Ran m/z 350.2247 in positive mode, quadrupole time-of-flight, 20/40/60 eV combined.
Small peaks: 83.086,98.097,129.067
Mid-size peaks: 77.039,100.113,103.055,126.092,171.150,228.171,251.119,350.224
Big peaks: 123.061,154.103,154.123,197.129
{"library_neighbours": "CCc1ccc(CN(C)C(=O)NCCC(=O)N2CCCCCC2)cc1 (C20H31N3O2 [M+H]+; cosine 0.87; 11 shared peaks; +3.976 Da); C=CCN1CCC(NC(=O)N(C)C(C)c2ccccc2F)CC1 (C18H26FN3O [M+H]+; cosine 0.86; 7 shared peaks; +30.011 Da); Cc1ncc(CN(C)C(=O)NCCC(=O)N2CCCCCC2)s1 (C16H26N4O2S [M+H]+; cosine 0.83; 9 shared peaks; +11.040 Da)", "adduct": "[M+H]+", "candidate_formulas": "C19H28FN3O2 (+2.5 ppm), C11H27N9O4 (-3.4 ppm), C9H26F3N9O2 (+3.6 ppm), C14H26F3N7 (-7.9 ppm); 22 CHNOPSFCl formulas within 10 ppm", "formula": "C19H28FN3O2", "fragments": "197.129 C10H17N2O2+, 154.103 C9H13FN+, 123.061 C8H8F+", "smiles": "CC(c1ccccc1F)N(C)C(=O)NCCC(=O)N1CCCCCC1"}
